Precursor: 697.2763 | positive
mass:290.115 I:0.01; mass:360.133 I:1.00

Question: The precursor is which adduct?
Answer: [2M+Na]+
Question: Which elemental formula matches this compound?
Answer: C19H19N3O3
Question: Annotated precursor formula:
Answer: C38H38N6NaO6+
Question: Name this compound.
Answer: 2-(naphthalen-2-yl)-N-[4-(1,2,4-oxadiazol-3-yl)oxan-4-yl]acetamide
Question: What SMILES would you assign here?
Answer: O=C(Cc1ccc2ccccc2c1)NC1(c2ncon2)CCOCC1
Question: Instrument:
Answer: Bruker timsTOF Pro 2
Question: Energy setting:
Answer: 40 eV
Question: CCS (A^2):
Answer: 259.5
